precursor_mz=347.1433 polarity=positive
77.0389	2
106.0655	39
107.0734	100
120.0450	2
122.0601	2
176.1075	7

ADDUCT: [M+H]+
FORMULA: C18H22N2O3S
FRAGMENTS: 176.1075 C11H14NO+; 107.0734 C7H9N+; 106.0655 C7H8N+
GROUPS: amide, aniline nitrogen, sulfonamide, benzene ring
SMILES: CN(c1ccccc1)S(=O)(=O)c1ccc(NC(=O)C(C)(C)C)cc1
INSTRUMENT: Bruker timsTOF Pro 2
COLLISION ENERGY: 40 eV
CCS: 183.9
